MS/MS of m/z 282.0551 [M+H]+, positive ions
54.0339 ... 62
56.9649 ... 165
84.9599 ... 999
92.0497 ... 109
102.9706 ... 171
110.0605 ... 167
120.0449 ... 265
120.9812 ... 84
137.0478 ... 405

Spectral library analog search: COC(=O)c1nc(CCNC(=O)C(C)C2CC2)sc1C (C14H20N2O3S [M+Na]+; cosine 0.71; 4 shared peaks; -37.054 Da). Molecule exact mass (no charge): 281.0470. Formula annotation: C11H11N3O4S. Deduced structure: Cn1ccc(S(=O)(=O)Nc2cccc(C(=O)O)c2)n1. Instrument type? Orbitrap ID-X. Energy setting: 60% (normalized).
